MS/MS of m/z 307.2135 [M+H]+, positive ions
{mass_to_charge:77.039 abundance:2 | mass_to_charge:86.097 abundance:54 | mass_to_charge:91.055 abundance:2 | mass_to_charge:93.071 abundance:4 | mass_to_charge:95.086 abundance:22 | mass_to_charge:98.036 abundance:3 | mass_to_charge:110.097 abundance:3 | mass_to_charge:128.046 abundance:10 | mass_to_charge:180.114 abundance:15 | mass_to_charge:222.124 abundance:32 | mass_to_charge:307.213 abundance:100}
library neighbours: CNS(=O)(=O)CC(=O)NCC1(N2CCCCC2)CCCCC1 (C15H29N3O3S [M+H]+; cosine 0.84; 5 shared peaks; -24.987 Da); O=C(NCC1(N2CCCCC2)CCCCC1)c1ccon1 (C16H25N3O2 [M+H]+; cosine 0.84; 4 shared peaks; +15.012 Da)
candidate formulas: C16H26N4O2 (+2.1 ppm), C15H31ClN2O2 (-3.9 ppm), C13H30N4O2S (-8.9 ppm), C11H24F2N8 (-9.7 ppm); 11 CHNOPSFCl formulas within 10 ppm
formula: C16H26N4O2
neutral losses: C5H11N (piperidine) to 222.124
smiles: Cc1nc(C(=O)NCC2(N3CCCCC3)CCCCC2)no1
instrument: Bruker timsTOF Pro 2
collision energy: 20/40/60 eV combined
ccs: 172.9
